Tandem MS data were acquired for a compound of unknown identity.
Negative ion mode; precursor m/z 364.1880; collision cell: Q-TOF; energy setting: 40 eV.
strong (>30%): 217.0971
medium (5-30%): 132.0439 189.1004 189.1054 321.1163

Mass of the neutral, [M+HCOO]- basis: 364.1880 - 44.9982 = 319.1898 Da
Elemental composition C17H25N3O3 (+0.6 ppm, RDBE 7), picked from 16 formulas within 10 ppm.
Fragment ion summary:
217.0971 C12H13N2O2-, loss of C6H13NO3
132.0439 C8H6NO-, loss of C10H20N2O4
Substructure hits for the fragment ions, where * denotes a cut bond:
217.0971 *C(=O)NCc1cccc(C(=O)NC(C)C)c1
Name: 2-methyl-N-({3-[(propan-2-yl)carbamoyl]phenyl}methyl)morpholine-4-carboxamide; Formula: C17H25N3O3; SMILES: CC(C)NC(=O)c1cccc(CNC(=O)N2CCOC(C)C2)c1
